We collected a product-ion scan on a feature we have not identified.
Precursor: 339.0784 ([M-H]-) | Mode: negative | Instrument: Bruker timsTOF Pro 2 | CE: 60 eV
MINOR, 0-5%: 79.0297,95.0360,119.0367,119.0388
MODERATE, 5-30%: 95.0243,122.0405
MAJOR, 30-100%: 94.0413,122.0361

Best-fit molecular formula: C15H18Cl2N4O. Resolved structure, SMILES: CC(C)(CNC(=O)CCc1nnc[nH]1)c1ccc(Cl)c(Cl)c1.
